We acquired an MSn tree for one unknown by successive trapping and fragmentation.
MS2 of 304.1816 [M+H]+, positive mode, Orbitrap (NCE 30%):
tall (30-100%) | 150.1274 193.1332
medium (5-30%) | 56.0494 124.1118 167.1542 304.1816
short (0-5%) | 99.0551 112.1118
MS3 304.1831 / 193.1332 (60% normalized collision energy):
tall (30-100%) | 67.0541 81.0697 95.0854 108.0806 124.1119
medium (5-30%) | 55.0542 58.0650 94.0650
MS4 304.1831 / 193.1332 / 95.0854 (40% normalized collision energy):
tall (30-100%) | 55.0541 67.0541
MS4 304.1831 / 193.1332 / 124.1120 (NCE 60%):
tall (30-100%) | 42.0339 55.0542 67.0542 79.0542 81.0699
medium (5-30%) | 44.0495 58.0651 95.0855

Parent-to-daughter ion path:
C17H23FN3O+, minus C6H6FN gives C11H17N2O+, minus C4H6N2O gives C7H11+
C17H23FN3O+, minus C6H6FN gives C11H17N2O+, minus C3H3NO gives C8H14N+
Formula: C17H22FN3O
Smiles: O=C(Nc1ccccc1F)N1CC(N2CC3CCCC3C2)C1
